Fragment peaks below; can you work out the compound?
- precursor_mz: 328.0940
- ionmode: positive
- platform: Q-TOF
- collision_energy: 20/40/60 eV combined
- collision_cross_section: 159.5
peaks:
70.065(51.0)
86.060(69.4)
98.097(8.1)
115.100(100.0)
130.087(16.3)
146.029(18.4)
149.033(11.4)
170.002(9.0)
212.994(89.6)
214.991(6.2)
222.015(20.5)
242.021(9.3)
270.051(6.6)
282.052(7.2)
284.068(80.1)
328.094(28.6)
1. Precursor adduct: [M+H]+
2. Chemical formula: C11H16F3N3O3S
3. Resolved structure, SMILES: CC1CN(S(=O)(=O)c2cn(C)nc2C(F)(F)F)CCCO1
